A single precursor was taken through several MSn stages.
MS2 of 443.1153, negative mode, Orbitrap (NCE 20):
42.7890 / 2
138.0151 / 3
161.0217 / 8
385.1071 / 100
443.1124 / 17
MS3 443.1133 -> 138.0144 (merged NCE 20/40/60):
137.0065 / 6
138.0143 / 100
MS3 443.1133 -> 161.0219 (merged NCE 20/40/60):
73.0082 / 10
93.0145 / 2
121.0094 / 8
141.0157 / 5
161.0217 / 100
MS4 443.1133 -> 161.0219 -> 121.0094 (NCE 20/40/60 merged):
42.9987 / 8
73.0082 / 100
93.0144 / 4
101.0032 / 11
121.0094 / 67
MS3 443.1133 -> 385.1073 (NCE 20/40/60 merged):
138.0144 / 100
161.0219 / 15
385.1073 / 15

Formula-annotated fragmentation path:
C21H22F3O5S- -(C14H16F3O4)-> C7H6OS-
C21H22F3O5S- -(C14H18O4S)-> C7H4F3O- -(F2H2)-> C7H2FO-
C21H22F3O5S- -(C2H2O2)-> C19H20F3O3S-
Adduct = [M-H]-
Formula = C21H23F3O5S
Smiles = C(=O)(O)COc1ccc(SCC(COc2ccc(C(F)(F)F)cc2)OCC)cc1C
Name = Seladelpar
